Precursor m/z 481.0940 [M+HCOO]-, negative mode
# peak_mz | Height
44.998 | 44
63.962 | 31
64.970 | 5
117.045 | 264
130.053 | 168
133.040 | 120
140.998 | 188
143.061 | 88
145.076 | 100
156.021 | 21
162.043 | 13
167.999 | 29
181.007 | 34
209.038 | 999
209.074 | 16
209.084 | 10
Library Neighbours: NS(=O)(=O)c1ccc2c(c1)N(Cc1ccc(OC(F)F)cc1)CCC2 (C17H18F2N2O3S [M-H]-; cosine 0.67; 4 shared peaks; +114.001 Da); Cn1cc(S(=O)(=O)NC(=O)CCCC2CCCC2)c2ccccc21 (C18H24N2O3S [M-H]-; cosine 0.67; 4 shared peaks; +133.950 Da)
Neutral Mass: 436.0972
Formula: C19H21ClN4O4S
Fragments: 133.040 C7H5N2O-, 130.053 C8H6N2-, 117.045 C7H5N2-
Groups: methoxy; aniline nitrogen; sulfonamide; urea; benzene ring; aryl chloride
Smiles: O=S1(=O)N(CCNC(=O)Nc2cc(Cl)ccc2OC)c2ccccc2N1C1CC1
Instrument: Orbitrap ID-X
Collision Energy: 60% (normalized)
